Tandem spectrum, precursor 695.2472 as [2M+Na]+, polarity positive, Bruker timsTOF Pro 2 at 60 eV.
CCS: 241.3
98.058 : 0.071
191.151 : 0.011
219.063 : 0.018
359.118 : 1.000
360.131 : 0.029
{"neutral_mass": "336.1285", "formula": "C17H18F2N2O3", "fragments": "98.058 C3H9NNaO+", "smiles": "CC(CO)NC(=O)NCc1ccc(Oc2ccccc2F)c(F)c1"}
